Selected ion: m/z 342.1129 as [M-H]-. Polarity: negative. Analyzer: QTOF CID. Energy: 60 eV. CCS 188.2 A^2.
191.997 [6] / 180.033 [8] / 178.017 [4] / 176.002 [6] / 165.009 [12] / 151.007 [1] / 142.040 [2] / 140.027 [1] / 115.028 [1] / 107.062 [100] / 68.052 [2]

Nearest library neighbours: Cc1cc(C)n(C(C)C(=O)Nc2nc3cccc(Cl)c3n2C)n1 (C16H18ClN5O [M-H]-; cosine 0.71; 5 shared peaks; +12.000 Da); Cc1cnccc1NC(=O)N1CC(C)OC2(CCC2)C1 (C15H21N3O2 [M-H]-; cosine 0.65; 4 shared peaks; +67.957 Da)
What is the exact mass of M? 343.1200
Possible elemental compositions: C17H18ClN5O (+0.5 ppm), C12H23F2N3O2S2 (+0.6 ppm), C11H19F6NO4 (-4.8 ppm), C10H21N3O10 (-7.3 ppm), C9H19ClFN7O4 (+8.9 ppm); 70 CHNOPSFCl formulas within 10 ppm
Which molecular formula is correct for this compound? C17H18ClN5O
Annotated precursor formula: C17H17ClN5O-
Fragment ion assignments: 180.033 C8H7ClN3-, 176.002 C8H3ClN3-, 107.062 C6H7N2-
Annotated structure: c1ccc2nc(NC(=O)c3cc(C4CC4)nn3CC)n(C)c2c1Cl
